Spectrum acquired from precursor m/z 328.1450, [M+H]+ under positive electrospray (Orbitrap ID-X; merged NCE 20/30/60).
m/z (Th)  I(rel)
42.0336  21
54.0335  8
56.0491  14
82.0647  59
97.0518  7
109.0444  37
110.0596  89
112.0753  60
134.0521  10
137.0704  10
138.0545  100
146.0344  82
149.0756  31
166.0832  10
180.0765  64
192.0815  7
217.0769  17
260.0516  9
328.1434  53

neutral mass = 327.1383
candidate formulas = C10H22FN5O4S (+0.2 ppm), C10H19F6N3O2 (-1.3 ppm), C18H18FN3O2 (-1.8 ppm), C9H20F2N7O2P (-2.1 ppm), C13H21N5O3S (+3.7 ppm); 23 CHNOPSFCl formulas within 5 ppm
formula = C18H18FN3O2
fragments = 180.0765 C8H10N3O2+, 146.0344 C7H4N3O+, 112.0753 C6H10NO+, 110.0596 C6H8NO+, 82.0647 C5H8N+
rdbe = 11
smiles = CCc1nc(C)c(-c2nc(C3(c4cc(F)ccc4C)CC3)no2)o1
